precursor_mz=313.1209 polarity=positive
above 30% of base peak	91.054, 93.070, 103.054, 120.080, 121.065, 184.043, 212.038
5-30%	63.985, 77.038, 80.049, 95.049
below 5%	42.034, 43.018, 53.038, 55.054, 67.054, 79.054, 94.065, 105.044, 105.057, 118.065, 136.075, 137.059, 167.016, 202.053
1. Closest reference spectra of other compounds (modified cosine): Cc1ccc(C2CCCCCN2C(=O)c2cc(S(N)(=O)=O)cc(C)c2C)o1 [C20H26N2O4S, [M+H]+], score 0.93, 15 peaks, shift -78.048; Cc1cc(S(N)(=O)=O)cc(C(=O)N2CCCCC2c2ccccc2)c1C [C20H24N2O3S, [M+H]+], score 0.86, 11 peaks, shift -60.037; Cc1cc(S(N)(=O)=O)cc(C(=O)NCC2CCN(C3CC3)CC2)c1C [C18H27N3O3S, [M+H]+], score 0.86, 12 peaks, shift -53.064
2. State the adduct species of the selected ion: [M+H]+
3. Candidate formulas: C9H21ClN6O2S (+0.3 ppm), C15H13FN6O (+0.4 ppm), C14H20N2O4S (-2.4 ppm); 26 CHNOPSFCl formulas within 5 ppm
4. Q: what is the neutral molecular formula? C14H20N2O4S
5. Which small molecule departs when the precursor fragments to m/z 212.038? C5H11NO
6. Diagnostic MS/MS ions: 77.038 = phenyl
7. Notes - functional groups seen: amide, sulfonamide, benzene ring
8. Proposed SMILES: Cc1cc(S(N)(=O)=O)cc(C(=O)NCC2CCCO2)c1C
9. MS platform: Orbitrap ID-X
10. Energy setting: NCE 60
